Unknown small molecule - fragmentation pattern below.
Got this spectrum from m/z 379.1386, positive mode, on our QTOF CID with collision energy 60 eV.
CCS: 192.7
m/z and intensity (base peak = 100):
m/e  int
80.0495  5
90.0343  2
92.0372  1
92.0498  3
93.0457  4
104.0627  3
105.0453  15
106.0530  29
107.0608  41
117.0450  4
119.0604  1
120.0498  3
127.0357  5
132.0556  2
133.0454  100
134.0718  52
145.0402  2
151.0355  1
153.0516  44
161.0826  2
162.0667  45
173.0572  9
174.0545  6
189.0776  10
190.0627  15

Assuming [M+H]+, subtracting the adduct gives 379.1386 - 1.0073 = 378.1313 Da for the neutral.
There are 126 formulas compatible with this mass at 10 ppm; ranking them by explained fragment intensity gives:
C13H15FN10O3 +0.2 ppm, 100%
C15H18F4N4O3 -0.5 ppm, 100%
C18H17F3N4O2 +2.5 ppm, 100%
On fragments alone C18H17F3N4O2 and C13H15FN10O3 are a draw. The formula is C18H17F3N4O2 (+2.5 ppm, RDBE 11).
The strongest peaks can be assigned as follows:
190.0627 C9H8N3O2+, loss of C9H10F3N
189.0776 C9H9N4O+, loss of C9H9F3O
162.0667 C8H8N3O+, loss of C10H10F3NO
153.0516 C9H7F2+, loss of C9H11FN4O2
134.0718 C7H8N3+, loss of C11H10F3NO2
Note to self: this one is Cc1cc(C(=O)NC(C)c2ccc(C(F)(F)F)cc2)c2c(=O)[nH]n(C)c2n1, C18H17F3N4O2.
